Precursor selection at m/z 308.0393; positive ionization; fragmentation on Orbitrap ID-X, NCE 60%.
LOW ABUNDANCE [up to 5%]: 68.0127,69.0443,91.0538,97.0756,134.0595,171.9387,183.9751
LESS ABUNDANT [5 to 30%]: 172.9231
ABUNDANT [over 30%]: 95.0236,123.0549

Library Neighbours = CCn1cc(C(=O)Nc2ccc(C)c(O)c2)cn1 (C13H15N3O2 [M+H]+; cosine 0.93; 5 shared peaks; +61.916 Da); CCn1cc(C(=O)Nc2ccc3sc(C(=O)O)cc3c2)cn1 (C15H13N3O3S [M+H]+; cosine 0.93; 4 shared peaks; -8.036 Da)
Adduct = [M+H]+
Formula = C13H14BrN3O
Fragments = 123.0549 C6H7N2O+; 97.0756 C5H9N2+; 95.0236 C4H3N2O+; 69.0443 C3H5N2+
Rdbe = 8
Smiles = CCn1cc(C(=O)Nc2ccc(Br)c(C)c2)cn1
Name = N-(4-bromo-3-methylphenyl)-1-ethyl-1H-pyrazole-4-carboxamide
